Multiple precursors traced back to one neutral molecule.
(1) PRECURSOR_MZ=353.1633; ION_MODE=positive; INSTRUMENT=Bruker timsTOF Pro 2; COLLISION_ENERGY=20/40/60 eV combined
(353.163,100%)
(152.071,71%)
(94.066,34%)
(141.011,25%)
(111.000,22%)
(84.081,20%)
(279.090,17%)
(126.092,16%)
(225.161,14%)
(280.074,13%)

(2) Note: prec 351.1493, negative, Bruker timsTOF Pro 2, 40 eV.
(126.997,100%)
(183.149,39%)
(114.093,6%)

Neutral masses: 352.1560 from 353.1633 as [M+H]+; 352.1566 from 351.1493 as [M-H]-.
FORMULA: C18H25ClN2O3
FRAGMENTS: from the [M-H]- precursor, 183.149 C10H19N2O-, 126.997 C6H4ClO-, 114.093 C6H12NO-
SMILES: CC(C)CNC(=O)C1CCCN(C(=O)COc2ccc(Cl)cc2)C1
